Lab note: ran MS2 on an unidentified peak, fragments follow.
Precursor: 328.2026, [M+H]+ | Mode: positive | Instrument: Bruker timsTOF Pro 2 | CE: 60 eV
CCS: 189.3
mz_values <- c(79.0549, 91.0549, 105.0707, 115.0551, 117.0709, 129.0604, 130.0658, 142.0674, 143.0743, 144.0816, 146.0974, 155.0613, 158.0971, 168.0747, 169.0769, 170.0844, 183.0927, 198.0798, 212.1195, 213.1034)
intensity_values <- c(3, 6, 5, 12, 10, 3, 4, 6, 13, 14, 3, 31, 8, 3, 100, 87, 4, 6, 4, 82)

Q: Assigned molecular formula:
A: C19H25N3O2
Q: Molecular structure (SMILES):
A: Cc1cc(C)cc(-n2nc(C(=O)NCC3CCCOC3)cc2C)c1
